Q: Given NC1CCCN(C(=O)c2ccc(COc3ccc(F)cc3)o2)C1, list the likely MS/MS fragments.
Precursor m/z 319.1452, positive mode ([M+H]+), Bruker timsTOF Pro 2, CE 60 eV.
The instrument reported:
115.055, 100 / 125.040, 23 = C7H6FO+ / 133.046, 23 / 135.061, 34 / 145.046, 49 = C10H6F+ /
149.041, 43 / 163.055, 17 = C10H8FO+ / 219.046, 35 = C12H8FO3+
Collision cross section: 177.8
